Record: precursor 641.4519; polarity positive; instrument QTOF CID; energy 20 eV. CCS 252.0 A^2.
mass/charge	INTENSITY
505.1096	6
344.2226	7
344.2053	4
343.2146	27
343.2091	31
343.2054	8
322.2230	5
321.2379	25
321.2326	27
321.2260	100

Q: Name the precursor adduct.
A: [2M+H]+
Q: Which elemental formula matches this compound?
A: C17H28N4O2
